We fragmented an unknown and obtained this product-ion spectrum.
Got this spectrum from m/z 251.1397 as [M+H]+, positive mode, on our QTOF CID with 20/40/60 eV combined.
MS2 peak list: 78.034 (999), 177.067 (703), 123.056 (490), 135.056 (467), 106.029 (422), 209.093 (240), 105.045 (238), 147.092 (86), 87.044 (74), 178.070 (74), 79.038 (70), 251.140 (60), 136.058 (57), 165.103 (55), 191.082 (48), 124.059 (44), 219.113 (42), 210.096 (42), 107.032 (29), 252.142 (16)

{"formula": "C13H18N2O3", "smiles": "COC(=O)CCN(C(=O)c1ccccn1)C(C)C"}
